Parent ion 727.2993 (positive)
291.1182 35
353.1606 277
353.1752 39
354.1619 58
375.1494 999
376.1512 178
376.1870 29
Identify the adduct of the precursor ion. [2M+Na]+
Elemental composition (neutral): C19H20N4O3
MS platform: Bruker timsTOF Pro 2
Collision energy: 20 eV
CCS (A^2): 259.3
